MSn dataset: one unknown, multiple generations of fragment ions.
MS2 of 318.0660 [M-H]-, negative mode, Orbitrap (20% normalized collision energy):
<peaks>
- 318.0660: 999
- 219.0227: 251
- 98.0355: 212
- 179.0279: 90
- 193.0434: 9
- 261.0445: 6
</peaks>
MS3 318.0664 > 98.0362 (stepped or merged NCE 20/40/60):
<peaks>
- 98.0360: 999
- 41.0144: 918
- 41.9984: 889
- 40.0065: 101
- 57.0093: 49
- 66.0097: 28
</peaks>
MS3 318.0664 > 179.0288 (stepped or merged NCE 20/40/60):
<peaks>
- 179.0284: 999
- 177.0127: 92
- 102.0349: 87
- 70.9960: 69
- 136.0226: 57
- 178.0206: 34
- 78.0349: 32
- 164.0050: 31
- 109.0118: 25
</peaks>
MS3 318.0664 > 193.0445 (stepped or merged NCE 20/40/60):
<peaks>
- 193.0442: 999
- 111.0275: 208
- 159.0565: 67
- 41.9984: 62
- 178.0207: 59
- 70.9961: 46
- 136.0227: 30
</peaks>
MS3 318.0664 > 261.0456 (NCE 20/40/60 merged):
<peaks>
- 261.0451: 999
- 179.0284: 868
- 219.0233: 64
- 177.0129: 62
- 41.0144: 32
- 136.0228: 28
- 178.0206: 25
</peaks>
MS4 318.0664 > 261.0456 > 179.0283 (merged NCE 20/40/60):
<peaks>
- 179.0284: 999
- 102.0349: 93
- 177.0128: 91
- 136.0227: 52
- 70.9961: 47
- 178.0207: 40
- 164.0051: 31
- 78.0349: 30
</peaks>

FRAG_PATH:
C13H12N5O3S- -(C10H8N2O2S)-> C3H4N3O-
C13H12N5O3S- -(C5H5N3O2)-> C8H7N2OS-
C13H12N5O3S- -(C4H3N3O2)-> C9H9N2OS-
{"formula": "C13H13N5O3S", "smiles": "Cc1noc(NC(=O)Cn2cnc3sc(C)c(C)c3c2=O)n1"}
